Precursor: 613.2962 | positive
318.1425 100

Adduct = [2M+Na]+
Neutral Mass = 295.1532
Formula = C14H21N3O4
Fragments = 318.1425 C14H21N3NaO4+
Instrument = Bruker timsTOF Pro 2
Collision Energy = 20 eV
Ccs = 226.2
